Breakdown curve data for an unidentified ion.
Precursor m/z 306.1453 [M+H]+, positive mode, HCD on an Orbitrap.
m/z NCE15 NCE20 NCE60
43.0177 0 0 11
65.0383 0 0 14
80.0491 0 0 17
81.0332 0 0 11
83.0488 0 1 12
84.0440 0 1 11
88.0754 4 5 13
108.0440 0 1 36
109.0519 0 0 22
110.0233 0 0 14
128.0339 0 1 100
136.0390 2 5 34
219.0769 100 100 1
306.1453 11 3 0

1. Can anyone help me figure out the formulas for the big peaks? 219.0769 C11H11N2O3+; 136.0390 C7H6NO2+; 110.0233 C5H4NO2+; 109.0519 C6H7NO+; 108.0440 C6H6NO+; 88.0754 C4H10NO+; 84.0440 C4H6NO+; 83.0488 C5H7O+
2. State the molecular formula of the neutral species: C15H19N3O4
3. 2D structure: Cc1cc(C(=O)NCC(c2ccco2)N2CCOCC2)no1
